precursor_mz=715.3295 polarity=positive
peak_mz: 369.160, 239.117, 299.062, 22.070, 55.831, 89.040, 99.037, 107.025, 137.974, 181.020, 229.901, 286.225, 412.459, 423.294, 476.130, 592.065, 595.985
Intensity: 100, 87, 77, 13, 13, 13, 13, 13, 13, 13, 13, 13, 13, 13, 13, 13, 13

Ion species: [2M+Na]+
What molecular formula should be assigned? C19H23FN2O3
SMILES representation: COc1cccc(C2(NC(=O)c3c(C)ccn3C)CCOCC2)c1F
Which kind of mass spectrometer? Bruker timsTOF Pro 2
Energy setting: 60 eV
Collision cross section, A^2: 246.9
